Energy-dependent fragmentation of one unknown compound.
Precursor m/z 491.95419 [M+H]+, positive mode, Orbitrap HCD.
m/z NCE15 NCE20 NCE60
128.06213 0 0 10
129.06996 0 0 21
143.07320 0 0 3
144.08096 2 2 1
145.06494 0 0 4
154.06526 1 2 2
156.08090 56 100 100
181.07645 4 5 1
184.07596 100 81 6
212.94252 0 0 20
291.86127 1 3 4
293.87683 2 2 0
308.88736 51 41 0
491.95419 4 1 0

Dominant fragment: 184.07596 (C12H10NO+) at low energy, 156.08090 (C11H10N+) at high energy.
Write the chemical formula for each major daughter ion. 308.88736 C7H7Br2N2O2+; 212.94252 C7H4BrNO2+; 184.07596 C12H10NO+; 156.08090 C11H10N+; 129.06996 C10H9+
Formula: C19H15Br2N3O3
Structural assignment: c1cccc2cc(NCC(=O)NN=Cc3cc(Br)c(O)c(Br)c3O)ccc12
